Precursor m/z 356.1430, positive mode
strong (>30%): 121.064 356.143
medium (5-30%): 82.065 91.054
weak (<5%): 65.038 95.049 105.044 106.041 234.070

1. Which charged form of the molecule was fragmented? [M+H]+
2. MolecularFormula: C19H21N3O2S
3. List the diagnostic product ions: 91.054 = benzyl/tropylium
4. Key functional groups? methoxy; tertiary amine; benzene ring; piperidine; thiophene
5. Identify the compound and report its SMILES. COc1cccc(CN2CCC(c3nnc(-c4ccsc4)o3)CC2)c1
6. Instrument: Orbitrap ID-X
7. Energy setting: NCE 20/45/60 merged
